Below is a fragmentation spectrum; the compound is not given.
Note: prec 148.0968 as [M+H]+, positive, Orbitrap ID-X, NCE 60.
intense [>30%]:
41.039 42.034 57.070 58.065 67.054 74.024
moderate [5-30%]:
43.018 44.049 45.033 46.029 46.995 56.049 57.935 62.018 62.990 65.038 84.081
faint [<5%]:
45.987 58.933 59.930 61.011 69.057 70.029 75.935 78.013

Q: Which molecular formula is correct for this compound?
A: C6H13NO3
Q: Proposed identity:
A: Hydroxyisoleucine
Q: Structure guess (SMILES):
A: CC(C(C)O)C(N)C(=O)O
